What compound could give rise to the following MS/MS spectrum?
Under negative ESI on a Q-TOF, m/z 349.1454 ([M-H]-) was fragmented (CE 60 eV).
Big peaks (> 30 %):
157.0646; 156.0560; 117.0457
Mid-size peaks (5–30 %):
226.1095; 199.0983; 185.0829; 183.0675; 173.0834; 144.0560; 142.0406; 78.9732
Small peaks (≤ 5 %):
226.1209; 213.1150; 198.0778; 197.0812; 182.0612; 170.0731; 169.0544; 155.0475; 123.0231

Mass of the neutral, [M-H]- basis: 349.1454 + 1.0073 = 350.1527 Da
Of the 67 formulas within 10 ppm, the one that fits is C15H22N6O2S (+0.5 ppm, RDBE 8).
So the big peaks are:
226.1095 C12H12N5-, loss of C3H9NO2S
183.0675 C10H7N4-, loss of C5H14N2O2S
173.0834 C9H9N4-, loss of C6H12N2O2S
170.0731 C10H8N3-, loss of C5H13N3O2S
123.0231 C2H7N2O2S-, loss of C13H14N4
78.9732 HNO2S-, loss of C15H20N5
Candidate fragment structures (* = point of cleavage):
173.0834 *N(*)Cc1nc(N)c2ccccc2n1
123.0231 *N(*)S(=O)(=O)N(C)C
Final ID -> CN(C)S(=O)(=O)N1CCN(Cc2nc(N)c3ccccc3n2)CC1 | C15H22N6O2S
